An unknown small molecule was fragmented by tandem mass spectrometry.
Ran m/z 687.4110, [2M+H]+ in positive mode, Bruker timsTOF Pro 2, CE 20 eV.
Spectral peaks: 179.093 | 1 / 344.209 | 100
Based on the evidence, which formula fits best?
C18H25N5O2
Elucidated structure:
COc1ccc(C)cc1C(C)NC(=O)NCCc1nnc2n1CCC2
Identity:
1-[1-(2-methoxy-5-methylphenyl)ethyl]-3-(2-{5H,6H,7H-pyrrolo[2,1-c][1,2,4]triazol-3-yl}ethyl)urea
